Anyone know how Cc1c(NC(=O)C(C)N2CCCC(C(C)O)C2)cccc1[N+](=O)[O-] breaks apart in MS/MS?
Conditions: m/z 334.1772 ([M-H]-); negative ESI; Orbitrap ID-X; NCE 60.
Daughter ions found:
[(41.9982 164)[CNO-]  (44.9979 86)  (45.9931 999)[NO2-]  (61.9883 65)  (133.0401 86)[C7H5N2O-]  (138.0923 295)[C8H12NO-]  (148.0401 739)[C8H6NO2-]  (151.0510 734)[C7H7N2O2-]  (161.0350 64)[C8H5N2O2-]  (161.0476 55)  (162.0920 75)[C10H12NO-]  (176.0724 62)  (187.0507 73)[C10H7N2O2-]  (188.0584 97)[C10H8N2O2-]  (205.0612 63)[C10H9N2O3-]]
